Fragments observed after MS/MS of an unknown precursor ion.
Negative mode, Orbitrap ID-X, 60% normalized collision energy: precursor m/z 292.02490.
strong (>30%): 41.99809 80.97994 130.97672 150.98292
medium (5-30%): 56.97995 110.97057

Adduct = [M-H]-
Precursor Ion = C11H9F3NO3S-
Formula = C11H10F3NO3S
Groups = carboxylic acid, amide, thiophene, trifluoromethyl
Smiles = O=C(NCC1(C(=O)O)CC1)c1cscc1C(F)(F)F
